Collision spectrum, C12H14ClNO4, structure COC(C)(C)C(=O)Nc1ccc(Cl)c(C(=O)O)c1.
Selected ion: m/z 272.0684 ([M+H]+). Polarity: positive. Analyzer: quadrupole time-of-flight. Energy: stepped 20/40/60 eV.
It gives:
# dominant [above 30% of base peak]
212.048 [C10H11ClNO2+]
# intermediate [5-30%]
222.033 [C11H9ClNO2+], 132.082, 117.058, 131.073, 130.066, 168.058 [C9H11ClN+], 73.066 [C4H9O+]
# minor [below 5%]
176.072 [C10H10NO2+], 158.061 [C10H8NO+], 240.043 [C11H11ClNO3+], 166.043 [C9H9ClN+]
